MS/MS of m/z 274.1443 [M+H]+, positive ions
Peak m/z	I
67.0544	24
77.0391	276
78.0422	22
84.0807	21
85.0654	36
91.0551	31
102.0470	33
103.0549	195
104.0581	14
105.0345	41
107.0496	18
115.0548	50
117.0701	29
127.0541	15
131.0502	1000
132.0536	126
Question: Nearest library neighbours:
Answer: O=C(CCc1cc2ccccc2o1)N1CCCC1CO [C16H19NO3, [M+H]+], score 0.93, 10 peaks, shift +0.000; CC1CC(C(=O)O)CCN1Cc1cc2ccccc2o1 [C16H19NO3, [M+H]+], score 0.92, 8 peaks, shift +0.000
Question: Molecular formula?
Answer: C16H19NO3
Question: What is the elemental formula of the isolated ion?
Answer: C16H20NO3+
Question: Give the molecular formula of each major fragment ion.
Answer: 131.0502 C9H7O+; 103.0549 C8H7+; 77.0391 C6H5+
Question: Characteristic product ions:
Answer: 77.0391 = phenyl
Question: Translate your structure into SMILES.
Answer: O=C(CCc1cc2ccccc2o1)NCC1CCCO1
Question: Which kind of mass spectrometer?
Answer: Bruker timsTOF Pro 2
Question: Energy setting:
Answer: 60 eV
Question: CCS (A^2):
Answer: 159.7
